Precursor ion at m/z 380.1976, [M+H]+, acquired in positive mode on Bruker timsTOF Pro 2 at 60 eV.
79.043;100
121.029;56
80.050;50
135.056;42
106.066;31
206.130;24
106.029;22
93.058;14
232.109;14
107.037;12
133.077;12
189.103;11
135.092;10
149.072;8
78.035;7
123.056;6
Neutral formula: C22H25N3O3. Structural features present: amide, benzene ring, pyridine, piperidine. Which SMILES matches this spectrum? c1(C(=O)NC2CCN(C(=O)c3ccncc3)CC2)ccccc1OCC1CC1.
